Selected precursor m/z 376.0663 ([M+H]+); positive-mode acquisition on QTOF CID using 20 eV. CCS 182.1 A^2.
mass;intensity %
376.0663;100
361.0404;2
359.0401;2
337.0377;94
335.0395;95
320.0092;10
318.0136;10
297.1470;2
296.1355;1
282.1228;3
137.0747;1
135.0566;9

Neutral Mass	375.0582
Precursor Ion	C17H19BrN3O2+
Fragments	135.0566 C7H7N2O+
Formula	C17H18BrN3O2
Rdbe	10
Groups	amide; benzene ring; pyrimidine; aryl bromide
Name	7-bromo-4-(2,4-dimethylpyrimidine-5-carbonyl)-2,2-dimethyl-3,4-dihydro-2H-1,4-benzoxazine
Smiles	Cc1ncc(C(=O)N2CC(C)(C)Oc3cc(Br)ccc32)c(C)n1
